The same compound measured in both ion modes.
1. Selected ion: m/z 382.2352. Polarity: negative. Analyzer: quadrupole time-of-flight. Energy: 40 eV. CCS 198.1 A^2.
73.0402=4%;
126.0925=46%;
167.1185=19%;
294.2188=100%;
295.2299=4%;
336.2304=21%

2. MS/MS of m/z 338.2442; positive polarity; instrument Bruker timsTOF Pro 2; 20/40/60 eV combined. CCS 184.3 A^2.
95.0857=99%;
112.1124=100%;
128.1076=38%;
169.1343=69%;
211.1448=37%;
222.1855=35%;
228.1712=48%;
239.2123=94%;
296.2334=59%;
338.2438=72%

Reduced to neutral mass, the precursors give 337.2370 from 382.2352 as [M+HCOO]-; 337.2369 from 338.2442 as [M+H]+.
What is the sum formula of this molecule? C18H31N3O3
What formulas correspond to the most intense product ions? from the [M+H]+ precursor, 296.2334 C16H30N3O2+; 239.2123 C14H27N2O+; 169.1343 C9H17N2O+; 112.1124 C7H14N+; 95.0857 C7H11+
Putative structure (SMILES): CC(=O)NCC(=O)NCC1CCC(NC(=O)CC2CCCC2)CC1
Title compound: 2-acetamido-N-{[(1r,4r)-4-(2-cyclopentylacetamido)cyclohexyl]methyl}acetamide
